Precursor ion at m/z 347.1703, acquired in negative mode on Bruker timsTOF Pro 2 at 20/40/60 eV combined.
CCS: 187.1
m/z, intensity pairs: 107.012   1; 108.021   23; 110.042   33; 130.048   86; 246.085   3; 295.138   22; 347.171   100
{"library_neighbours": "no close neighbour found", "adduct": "[M-H]-", "neutral_mass": "348.1773", "formula": "C15H23F3N4O2", "groups": "methoxy, urea, piperidine, pyrazole, trifluoromethyl", "smiles": "C1CC(OC)(C(F)(F)F)CCN1C(=O)Nc1cnn(C(C)(C)C)c1"}
